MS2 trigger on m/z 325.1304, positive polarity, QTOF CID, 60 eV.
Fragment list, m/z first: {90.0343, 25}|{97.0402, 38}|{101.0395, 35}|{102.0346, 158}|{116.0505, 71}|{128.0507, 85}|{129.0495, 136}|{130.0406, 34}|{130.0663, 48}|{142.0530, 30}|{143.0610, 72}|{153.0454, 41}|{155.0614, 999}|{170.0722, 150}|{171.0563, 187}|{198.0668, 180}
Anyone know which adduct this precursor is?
[M+H]+
Best-fit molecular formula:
C17H16N4O3
Which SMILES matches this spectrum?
c1cnc(Oc2ccc(-c3noc(COCC4CC4)n3)cc2)nc1
Name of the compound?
2-(4-{5-[(cyclopropylmethoxy)methyl]-1,2,4-oxadiazol-3-yl}phenoxy)pyrimidine
